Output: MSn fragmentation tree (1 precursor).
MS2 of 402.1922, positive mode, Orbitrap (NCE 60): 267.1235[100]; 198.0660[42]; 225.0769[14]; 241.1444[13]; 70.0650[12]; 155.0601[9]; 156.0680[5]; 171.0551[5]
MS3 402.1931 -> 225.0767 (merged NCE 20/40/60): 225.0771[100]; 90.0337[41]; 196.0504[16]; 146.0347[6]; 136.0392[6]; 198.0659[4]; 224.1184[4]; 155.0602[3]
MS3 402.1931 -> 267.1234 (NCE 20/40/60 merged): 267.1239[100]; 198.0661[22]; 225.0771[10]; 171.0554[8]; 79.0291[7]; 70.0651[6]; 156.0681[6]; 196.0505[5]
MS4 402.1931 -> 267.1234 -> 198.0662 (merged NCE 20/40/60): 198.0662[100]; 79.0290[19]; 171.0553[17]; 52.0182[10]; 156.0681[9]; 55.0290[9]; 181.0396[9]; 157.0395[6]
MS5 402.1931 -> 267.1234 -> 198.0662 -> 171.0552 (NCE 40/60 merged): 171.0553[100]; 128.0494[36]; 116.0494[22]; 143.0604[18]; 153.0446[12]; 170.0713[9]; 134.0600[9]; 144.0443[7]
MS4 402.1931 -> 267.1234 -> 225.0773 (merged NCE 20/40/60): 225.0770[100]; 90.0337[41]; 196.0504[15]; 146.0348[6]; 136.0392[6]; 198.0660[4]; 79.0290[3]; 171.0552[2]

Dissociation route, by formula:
C23H24N5O2+ -(C11H15NO)-> C12H9N4O+
C23H24N5O2+ -(C8H9NO)-> C15H15N4O+ -(C4H7N)-> C11H8N3O+ -(CHN)-> C10H7N2O+
C23H24N5O2+ -(C8H9NO)-> C15H15N4O+ -(C3H6)-> C12H9N4O+
Question: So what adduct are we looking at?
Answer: [M+H]+
Question: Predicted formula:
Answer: C23H23N5O2
Question: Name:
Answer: 3-(3-ACETYLPHENYL)-1-{3-[6-(PYRROLIDIN-1-YL)PYRIDAZIN-3-YL]PHENYL}UREA
Question: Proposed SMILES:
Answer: CC(=O)c1cccc(NC(=O)Nc2cccc(-c3ccc(N4CCCC4)nn3)c2)c1
